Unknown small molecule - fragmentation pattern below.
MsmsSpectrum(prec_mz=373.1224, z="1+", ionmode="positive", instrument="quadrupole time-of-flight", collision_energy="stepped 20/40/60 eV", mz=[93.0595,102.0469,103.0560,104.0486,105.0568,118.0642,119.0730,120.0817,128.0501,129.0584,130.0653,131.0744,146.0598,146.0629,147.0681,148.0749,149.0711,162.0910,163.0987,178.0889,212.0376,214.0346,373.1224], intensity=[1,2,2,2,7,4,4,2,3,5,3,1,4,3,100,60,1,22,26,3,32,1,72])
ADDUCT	[M+H]+
FORMULA	C19H20N2O4S
GROUPS	lactam, methoxy, aniline nitrogen, sulfonamide, benzene ring
SMILES	COc1ccc2c(c1)CCCN2S(=O)(=O)c1ccc2c(c1)CCC(=O)N2
NAME	6-[(6-methoxy-1,2,3,4-tetrahydroquinolin-1-yl)sulfonyl]-1,2,3,4-tetrahydroquinolin-2-one
